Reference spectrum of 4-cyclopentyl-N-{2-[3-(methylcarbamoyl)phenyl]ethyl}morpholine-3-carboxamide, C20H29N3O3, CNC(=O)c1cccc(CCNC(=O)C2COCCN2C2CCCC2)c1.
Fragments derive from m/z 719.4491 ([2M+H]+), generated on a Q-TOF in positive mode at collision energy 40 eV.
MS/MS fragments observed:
86.061 3
154.124 9
292.166 15
360.229 100
Ion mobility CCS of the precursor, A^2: 257.6
